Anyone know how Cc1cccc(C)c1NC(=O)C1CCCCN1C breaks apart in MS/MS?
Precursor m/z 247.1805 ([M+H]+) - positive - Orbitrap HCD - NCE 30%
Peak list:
dominant [above 30% of base peak] at m/z 98.0960.
intermediate [5-30%] at m/z 100.0752.
minor [below 5%] at m/z 230.1536.
